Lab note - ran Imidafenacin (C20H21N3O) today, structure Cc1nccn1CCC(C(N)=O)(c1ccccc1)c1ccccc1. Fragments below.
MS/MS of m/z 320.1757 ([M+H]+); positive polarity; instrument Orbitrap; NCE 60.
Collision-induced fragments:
83.0602 = 0.10 "C4H7N2+"
91.0541 = 0.45
104.0493 = 0.20 "C7H6N+"
105.0334 = 0.02
115.0542 = 0.14
117.0698 = 0.38
120.0807 = 0.03 "C8H10N+"
132.0444 = 0.25 "C8H6NO+"
165.0700 = 0.03 "C13H9+"
167.0860 = 0.03 "C13H11+"
182.0967 = 1.00 "C13H12N+"
210.0919 = 0.19 "C14H12NO+"
238.1232 = 0.05 "C16H16NO+"
